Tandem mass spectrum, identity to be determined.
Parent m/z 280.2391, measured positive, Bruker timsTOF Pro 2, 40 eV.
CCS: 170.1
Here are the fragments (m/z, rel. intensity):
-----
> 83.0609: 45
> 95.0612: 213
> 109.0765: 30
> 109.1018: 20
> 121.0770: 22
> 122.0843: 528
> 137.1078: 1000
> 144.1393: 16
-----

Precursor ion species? [M+H]+
Monoisotopic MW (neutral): 279.2311
Annotated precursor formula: C16H30N3O+
Deduce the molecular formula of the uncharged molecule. C16H29N3O
RDBE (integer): 4
Structure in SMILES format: CC(C)C1OCCC1CNCc1c[nH]nc1C(C)(C)C
